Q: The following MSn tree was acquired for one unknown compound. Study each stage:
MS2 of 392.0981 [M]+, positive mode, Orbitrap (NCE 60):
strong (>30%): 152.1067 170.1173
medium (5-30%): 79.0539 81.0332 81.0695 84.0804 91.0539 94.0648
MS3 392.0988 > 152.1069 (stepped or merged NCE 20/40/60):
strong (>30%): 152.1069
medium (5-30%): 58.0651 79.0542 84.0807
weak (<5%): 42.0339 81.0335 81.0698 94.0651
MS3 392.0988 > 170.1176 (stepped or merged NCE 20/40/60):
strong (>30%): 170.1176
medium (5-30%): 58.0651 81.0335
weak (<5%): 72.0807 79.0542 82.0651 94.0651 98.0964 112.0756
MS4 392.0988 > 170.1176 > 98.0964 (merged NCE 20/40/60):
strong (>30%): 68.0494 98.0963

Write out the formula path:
C19H22NO4S2+ -(C10H8O3S2)-> C9H14NO+
C19H22NO4S2+ -(C10H6O2S2)-> C9H16NO2+ -(C3H4O2)-> C6H12N+
- Elemental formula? C19H22NO4S2+
- SMILES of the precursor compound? C[N+]1(C)C2CC(OC(=O)C(O)(c3cccs3)c3cccs3)CC1C1OC12
- Exam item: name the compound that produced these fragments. Tiotropium
